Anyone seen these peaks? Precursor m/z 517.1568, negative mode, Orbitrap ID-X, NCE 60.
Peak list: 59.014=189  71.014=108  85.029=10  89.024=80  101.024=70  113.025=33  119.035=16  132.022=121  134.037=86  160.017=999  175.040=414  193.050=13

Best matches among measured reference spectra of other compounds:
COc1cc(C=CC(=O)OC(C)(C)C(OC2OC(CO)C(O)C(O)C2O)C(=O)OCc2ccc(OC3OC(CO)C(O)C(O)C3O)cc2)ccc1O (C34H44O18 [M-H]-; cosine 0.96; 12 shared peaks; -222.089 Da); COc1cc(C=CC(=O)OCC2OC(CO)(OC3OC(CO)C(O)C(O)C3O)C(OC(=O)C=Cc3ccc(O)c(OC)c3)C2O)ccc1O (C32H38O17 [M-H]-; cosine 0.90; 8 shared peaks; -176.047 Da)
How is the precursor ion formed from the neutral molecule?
[M-H]-
Exact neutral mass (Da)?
518.1636
So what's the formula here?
C22H30O14
Annotated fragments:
175.040 C10H7O3-, 160.017 C9H4O3-, 59.014 C2H3O2-
What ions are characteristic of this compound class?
113.025 = hexuronic-acid or hexose ring fragment; 59.014 = acetate or sugar cross-ring ion
Superclass/class:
Phenylpropanoids and polyketides > Cinnamic acids and derivatives > Hydroxycinnamic acids and derivatives
Classify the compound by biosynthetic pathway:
Shikimates and Phenylpropanoids / Phenylpropanoids (C6-C3)
Detected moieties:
ester, phenol, alcohol, methoxy, glycoside, benzene ring
Output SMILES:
COc1cc(C=CC(=O)OC2C(O)C(CO)OC2(CO)OC2OC(CO)C(O)C(O)C2O)ccc1O
State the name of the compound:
Sibiricose A5
It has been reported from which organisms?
Polygala tenuifolia, Polygala sibirica, Polygala arillata
